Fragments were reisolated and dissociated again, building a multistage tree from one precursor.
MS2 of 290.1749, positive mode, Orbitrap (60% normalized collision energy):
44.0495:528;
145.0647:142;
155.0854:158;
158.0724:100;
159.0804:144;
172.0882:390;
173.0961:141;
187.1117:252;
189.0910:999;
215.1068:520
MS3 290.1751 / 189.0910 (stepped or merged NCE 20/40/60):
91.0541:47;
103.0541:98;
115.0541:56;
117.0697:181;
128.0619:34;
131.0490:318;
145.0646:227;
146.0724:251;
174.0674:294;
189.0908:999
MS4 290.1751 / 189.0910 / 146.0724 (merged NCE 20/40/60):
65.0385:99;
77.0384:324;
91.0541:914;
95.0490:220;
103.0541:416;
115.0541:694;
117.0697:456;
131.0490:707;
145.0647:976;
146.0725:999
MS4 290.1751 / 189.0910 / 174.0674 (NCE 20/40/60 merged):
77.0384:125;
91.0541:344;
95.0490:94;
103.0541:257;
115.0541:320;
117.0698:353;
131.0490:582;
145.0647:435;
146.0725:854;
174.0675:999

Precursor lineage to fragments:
C17H24NO3+, minus C5H11NO gives C12H13O2+, minus C2H3O gives C10H10O+
C17H24NO3+, minus C5H11NO gives C12H13O2+, minus CH3 gives C11H10O2+
1. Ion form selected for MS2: [M+H]+
2. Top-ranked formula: C17H23NO3
3. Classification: Amaryllidaceae alkaloids
4. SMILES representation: C1CC23CCC(O)CC2Oc2c(OC)ccc(c23)CN1C
5. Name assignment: Lycoramine
